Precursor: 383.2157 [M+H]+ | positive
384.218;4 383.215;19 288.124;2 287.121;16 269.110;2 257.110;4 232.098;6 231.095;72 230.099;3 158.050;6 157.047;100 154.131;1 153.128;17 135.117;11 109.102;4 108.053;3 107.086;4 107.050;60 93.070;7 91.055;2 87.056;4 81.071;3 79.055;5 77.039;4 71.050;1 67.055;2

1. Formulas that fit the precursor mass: C28H27F (-3.3 ppm), C20H28F2N2O3 (+4.2 ppm), C14H30N4O8 (+5.4 ppm), C18H36FO3PS (-5.9 ppm); 56 CHNOPSFCl formulas within 10 ppm
2. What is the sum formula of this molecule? C20H28F2N2O3
3. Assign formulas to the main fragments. 287.121 C13H17F2N2O3+, 231.095 C10H13F2N2O2+, 157.047 C8H7F2O+, 153.128 C10H17O+, 135.117 C10H15+, 107.086 C8H11+, 93.070 C7H9+, 79.055 C6H7+
4. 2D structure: CN(Cc1ccc(OC(F)F)cc1)C(=O)NC1CCOC2(CCCCC2)C1
5. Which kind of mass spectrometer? Bruker timsTOF Pro 2
6. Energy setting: 20/40/60 eV combined
